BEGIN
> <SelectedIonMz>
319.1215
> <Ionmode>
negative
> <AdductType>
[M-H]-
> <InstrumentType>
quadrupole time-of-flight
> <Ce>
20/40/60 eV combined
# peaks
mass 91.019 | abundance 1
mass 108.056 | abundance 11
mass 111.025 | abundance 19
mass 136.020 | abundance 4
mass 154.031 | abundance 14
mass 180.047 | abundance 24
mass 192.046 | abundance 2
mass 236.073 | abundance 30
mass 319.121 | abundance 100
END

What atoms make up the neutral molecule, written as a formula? C15H17FN4O3
Which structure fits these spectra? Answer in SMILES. COc1ccc(F)cc1C(=O)NCC1CCC(c2ncn[nH]2)O1
